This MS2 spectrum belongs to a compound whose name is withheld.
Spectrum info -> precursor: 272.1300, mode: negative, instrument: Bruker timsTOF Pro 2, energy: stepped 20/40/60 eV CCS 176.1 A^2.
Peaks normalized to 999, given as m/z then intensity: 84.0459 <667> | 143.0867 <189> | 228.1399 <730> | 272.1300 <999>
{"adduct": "[M-H]-", "neutral_mass": "273.1365", "precursor_ion": "C16H18NO3-", "fragments": "228.1399 C15H18NO-; 143.0867 C11H11-; 84.0459 C4H6NO-", "neutral_losses": "CO2 (carbon dioxide) to 228.1399", "formula": "C16H19NO3", "rdbe": "8", "groups": "carboxylic acid, amide, benzene ring", "smiles": "Cc1ccc2c(c1)C(NC(=O)C1CC1C(=O)O)C(C)C2"}
